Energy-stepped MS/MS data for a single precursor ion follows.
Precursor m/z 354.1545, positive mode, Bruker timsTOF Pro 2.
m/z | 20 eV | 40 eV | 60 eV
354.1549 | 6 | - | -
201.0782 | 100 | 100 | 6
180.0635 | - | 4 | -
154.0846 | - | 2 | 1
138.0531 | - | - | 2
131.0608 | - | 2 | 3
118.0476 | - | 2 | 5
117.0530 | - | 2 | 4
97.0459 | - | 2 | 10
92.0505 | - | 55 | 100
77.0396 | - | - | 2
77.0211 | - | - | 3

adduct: [M+H]+
fragments: 201.0782 C10H9N4O+
formula: C16H18F3N5O
smiles: O=C(Nc1ccnn1Cc1ccccn1)N1CCC(C(F)(F)F)CC1
name: N-{1-[(pyridin-2-yl)methyl]-1H-pyrazol-5-yl}-4-(trifluoromethyl)piperidine-1-carboxamide
